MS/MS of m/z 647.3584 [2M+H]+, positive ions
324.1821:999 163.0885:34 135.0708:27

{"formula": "C18H21N5O", "fragments": "324.1821 C18H22N5O+", "smiles": "Cc1nnc2ccc(NCC3(c4ccccc4)CCOCC3)nn12", "instrument": "Bruker timsTOF Pro 2", "collision_energy": "stepped 20/40/60 eV", "ccs": "285.8"}
